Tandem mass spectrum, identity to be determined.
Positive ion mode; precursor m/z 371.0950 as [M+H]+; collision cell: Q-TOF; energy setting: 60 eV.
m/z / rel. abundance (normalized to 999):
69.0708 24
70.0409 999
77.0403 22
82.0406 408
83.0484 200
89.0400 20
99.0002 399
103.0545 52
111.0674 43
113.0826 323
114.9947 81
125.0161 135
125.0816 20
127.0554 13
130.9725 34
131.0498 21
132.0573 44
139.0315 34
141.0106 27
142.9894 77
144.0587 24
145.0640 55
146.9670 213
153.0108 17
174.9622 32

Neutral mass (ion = [M+H]+): 371.0950 - 1.0073 = 370.0877 Da.
Of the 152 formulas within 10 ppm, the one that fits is C15H19ClN4O3S (+2.9 ppm, RDBE 8).
Consistent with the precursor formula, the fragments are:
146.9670 C5H4ClOS+, loss of C10H16N4O2
113.0826 C4H9N4+, loss of C11H11ClO3S
99.0002 C5H4Cl+, loss of C10H16N4O3S
82.0406 C3H4N3+, loss of C12H16ClNO3S
70.0409 C2H4N3+, loss of C13H16ClNO3S
Substructure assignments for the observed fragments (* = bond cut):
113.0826 *N(C)Cc1nnc[nH]1
82.0406 *Cc1nnc[nH]1
70.0409 *c1nnc[nH]1
Confirmed: CN(Cc1nnc[nH]1)S(=O)(=O)c1cc(Cl)ccc1OCCC1CC1 (C15H19ClN4O3S).
